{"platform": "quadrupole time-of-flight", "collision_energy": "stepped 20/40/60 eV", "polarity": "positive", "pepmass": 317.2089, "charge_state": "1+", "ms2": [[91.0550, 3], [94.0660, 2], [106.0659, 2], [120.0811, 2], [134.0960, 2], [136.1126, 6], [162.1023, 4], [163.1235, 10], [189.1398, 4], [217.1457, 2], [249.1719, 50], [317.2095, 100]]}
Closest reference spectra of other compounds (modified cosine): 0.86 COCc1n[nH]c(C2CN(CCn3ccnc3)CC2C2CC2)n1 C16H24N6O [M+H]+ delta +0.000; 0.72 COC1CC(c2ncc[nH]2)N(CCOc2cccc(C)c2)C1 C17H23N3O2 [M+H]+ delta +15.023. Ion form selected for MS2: [M+H]+. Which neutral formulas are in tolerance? C16H24N6O (+1.5 ppm), C18H30F2S (-6.3 ppm), C13H28N6OS (-9.2 ppm); 17 CHNOPSFCl formulas within 10 ppm. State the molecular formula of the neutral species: C16H24N6O. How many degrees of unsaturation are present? 8. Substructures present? methoxy, tertiary amine, pyrrolidine, pyrazole. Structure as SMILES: COCc1n[nH]c(C2CN(CCn3cccn3)CC2C2CC2)n1. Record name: 5-[(3R,4R)-4-cyclopropyl-1-[2-(1H-pyrazol-1-yl)ethyl]pyrrolidin-3-yl]-3-(methoxymethyl)-1H-1,2,4-triazole.
